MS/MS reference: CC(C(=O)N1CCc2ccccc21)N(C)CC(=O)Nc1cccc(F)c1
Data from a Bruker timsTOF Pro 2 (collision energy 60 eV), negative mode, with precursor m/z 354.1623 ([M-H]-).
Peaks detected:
m/z 90.0345:5 "C6H4N-"; 110.0410:72 "C6H5FN-"; 116.0505:100 "C8H6N-"; 118.0663:18 "C8H8N-"; 150.0362:37 "C8H5FNO-"; 164.0517:5 "C9H7FNO-".
